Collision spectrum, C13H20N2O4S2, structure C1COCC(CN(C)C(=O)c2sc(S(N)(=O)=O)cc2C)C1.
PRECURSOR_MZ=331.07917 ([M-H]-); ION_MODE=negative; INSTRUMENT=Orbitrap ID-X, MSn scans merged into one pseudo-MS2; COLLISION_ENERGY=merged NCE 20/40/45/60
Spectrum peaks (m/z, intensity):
HIGH [30-100%]	77.96502 331.07923
MID [5-30%]	57.97558 61.98789 70.99597 79.98077 138.00161 175.98424
